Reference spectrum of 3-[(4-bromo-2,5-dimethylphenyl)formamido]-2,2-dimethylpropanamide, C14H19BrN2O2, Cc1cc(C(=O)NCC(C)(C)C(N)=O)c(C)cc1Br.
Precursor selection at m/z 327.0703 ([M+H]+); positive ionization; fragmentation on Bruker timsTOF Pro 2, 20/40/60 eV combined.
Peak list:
above 30% of base peak: 104.0622,210.9754,310.0449. 5-30%: 78.0460,103.0542,182.9794,282.0488. below 5%: 77.0385.
Ion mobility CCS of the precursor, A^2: 169.9
